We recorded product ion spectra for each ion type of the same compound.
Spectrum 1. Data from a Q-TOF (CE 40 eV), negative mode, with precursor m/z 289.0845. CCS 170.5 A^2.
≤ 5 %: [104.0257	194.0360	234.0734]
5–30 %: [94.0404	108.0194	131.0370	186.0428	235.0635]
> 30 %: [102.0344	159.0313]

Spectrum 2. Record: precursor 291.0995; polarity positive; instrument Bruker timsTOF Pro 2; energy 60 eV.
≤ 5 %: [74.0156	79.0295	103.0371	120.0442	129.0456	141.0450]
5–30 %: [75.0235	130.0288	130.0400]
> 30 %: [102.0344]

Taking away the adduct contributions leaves 290.0918 from 289.0845 as [M-H]-; 290.0922 from 291.0995 as [M+H]+.
{"formula": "C15H10N6O", "fragments": "from the [M-H]- precursor, 194.0360 C11H4N3O-; 186.0428 C8H4N5O-; 108.0194 C4H2N3O-; 102.0344 C7H4N-; 94.0404 C4H4N3-", "name": "4-cyano-N-[1-(pyrimidin-2-yl)-1H-pyrazol-4-yl]benzamide", "smiles": "N#Cc1ccc(C(=O)Nc2cnn(-c3ncccn3)c2)cc1"}
